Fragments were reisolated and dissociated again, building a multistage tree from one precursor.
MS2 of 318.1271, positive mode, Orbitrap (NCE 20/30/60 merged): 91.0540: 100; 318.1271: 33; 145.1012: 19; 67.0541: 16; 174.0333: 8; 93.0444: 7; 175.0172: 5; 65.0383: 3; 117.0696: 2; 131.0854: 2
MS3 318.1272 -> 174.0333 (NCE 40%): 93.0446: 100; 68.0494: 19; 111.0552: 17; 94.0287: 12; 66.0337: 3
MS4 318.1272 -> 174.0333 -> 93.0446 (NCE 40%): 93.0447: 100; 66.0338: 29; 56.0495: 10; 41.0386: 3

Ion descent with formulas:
C16H20N3O2S+ -(C11H12)-> C5H8N3O2S+ -(H3NO2S)-> C5H5N2+
- What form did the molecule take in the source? [M+H]+
- Molecular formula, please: C16H19N3O2S
- Proposed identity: 2-{[(1-phenylcyclobutyl)methyl]amino}pyridine-3-sulfonamide
- Proposed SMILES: NS(=O)(=O)c1cccnc1NCC1(c2ccccc2)CCC1
